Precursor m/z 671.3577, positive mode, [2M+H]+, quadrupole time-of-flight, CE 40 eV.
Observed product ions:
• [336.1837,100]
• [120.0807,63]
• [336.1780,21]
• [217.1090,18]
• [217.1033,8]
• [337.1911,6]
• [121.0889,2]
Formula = C19H21N5O
Fragments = 336.1837 C19H22N5O+; 217.1090 C11H13N4O+; 120.0807 C8H10N+
Smiles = Cc1cnccc1CCNC(=O)Nc1cnn(-c2ccccc2)c1C
